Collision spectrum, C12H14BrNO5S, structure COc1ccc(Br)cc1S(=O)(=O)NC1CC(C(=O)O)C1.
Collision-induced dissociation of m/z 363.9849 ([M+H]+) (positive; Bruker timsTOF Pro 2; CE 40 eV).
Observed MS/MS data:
#1 70.0651: 4 <C4H8N+>
#2 71.0492: 14 <C4H7O+>
#3 76.0309: 4 <C6H4+>
#4 77.0393: 41 <C6H5+>
#5 78.0468: 87 <C6H6+>
#6 81.0338: 15 <C5H5O+>
#7 94.0413: 14
#8 99.0443: 73 <C5H7O2+>
#9 106.0405: 16 <C7H6O+>
#10 154.9495: 100 <C6H4Br+>
#11 156.9645: 29 <C6H6Br+>
#12 184.9567: 5
#13 186.9587: 6
#14 202.9531: 9
#15 248.9197: 4
#16 248.9245: 3
Ion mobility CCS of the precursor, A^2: 171.3
